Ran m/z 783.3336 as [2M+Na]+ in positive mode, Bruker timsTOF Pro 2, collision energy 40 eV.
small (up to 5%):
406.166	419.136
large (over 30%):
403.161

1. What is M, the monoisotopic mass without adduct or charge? 380.1712
2. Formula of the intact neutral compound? C20H23F3N2O2
3. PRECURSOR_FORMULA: C40H46F6N4NaO4+
4. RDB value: 9
